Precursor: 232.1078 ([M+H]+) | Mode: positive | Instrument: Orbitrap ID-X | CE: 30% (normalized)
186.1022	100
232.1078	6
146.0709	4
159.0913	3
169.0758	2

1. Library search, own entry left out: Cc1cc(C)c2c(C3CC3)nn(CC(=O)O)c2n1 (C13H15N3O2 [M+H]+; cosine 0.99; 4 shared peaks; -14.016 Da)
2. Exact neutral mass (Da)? 231.1008
3. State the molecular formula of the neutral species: C12H13N3O2
4. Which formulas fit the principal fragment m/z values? 186.1022 C11H12N3+; 146.0709 C8H8N3+
5. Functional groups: carboxylic acid; pyridine; pyrazole
6. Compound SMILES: C(=O)(O)Cn1nc(C2CC2)c2cc(C)cnc21
